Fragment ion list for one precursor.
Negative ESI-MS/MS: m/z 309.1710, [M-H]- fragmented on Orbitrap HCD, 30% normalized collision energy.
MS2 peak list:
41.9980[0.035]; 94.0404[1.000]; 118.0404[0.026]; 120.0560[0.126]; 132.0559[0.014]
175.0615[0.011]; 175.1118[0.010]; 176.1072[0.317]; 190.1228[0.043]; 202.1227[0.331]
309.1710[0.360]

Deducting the [M-H]- adduct from the precursor gives 309.1710 + 1.0073 = 310.1783 Da.
Candidates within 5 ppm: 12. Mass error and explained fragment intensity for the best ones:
C13H22F4N4 +0.7 ppm, 52%
C11H19FN10 +1.5 ppm, 61%
C8H20F2N10O -2.2 ppm, 91%
C18H22N4O -3.5 ppm, 100%
C10H24ClFN8 -4.4 ppm, 37%
Fragment-based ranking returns C18H22N4O; error = -3.5 ppm, RDBE = 10.
Fragment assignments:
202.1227 C13H16NO-, loss of C5H5N3
190.1228 C12H16NO-, loss of C6H5N3
176.1072 C11H14NO-, loss of C7H7N3
120.0560 C6H6N3-, loss of C12H15NO
94.0404 C4H4N3-, loss of C14H17NO
41.9980 CNO-, loss of C17H21N3; cyanate
The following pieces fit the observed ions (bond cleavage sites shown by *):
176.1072 *N(*)C(=O)c1ccc(C(C)(C)C)cc1
94.0404 *Nc1ccncn1
The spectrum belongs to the C18H22N4O compound CC(C)(C)c1ccc(C(=O)N2CC(Nc3ccncn3)C2)cc1.
